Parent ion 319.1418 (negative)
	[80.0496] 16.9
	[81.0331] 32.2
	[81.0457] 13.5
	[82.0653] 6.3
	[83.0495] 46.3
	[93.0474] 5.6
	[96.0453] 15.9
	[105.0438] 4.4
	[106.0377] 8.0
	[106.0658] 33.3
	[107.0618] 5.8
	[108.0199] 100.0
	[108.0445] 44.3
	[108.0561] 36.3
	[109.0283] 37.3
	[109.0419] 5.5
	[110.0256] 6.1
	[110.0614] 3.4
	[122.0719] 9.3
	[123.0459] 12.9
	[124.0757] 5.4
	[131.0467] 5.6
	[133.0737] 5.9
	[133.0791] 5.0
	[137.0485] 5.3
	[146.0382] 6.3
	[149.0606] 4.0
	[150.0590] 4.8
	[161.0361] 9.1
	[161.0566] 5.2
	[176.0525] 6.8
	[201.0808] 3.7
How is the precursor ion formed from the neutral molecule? [M-H]-
Formula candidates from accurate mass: C15H20N4O4 (+1.9 ppm), C14H25ClN2O4 (-3.8 ppm), C15H23ClF2N2O (+7.4 ppm), C13H19F3N4O2 (+9.6 ppm); 30 CHNOPSFCl formulas within 10 ppm
Composition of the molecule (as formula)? C15H20N4O4
The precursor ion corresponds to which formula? C15H19N4O4-
Major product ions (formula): 123.0459 C7H7O2-, 108.0561 C5H6N3-, 108.0445 C6H6NO-, 108.0199 C4H2N3O-, 106.0658 C7H8N-, 96.0453 C5H6NO-, 81.0331 C5H5O-, 80.0496 C5H6N-
What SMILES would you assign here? Cc1noc(C)c1C(C)C(=O)Nc1cnn(C(C)(C)C(=O)O)c1
MS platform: Bruker timsTOF Pro 2
CE: 60 eV
Collision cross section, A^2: 184.6
